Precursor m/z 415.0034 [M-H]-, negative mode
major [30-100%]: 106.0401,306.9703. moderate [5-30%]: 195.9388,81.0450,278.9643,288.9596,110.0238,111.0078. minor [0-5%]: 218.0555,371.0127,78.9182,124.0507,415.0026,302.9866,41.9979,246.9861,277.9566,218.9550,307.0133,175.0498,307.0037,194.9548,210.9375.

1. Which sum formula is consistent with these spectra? C17H13BrN4O4
2. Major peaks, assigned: 306.9703 C12H8BrN2O3-; 106.0401 C5H4N3-; 81.0450 C4H5N2-
3. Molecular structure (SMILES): Cc1cc(C(=O)NN=Cc2cc(Br)ccc2OC(=O)c2ccco2)n[nH]1
4. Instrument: Orbitrap ID-X
5. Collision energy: NCE 20
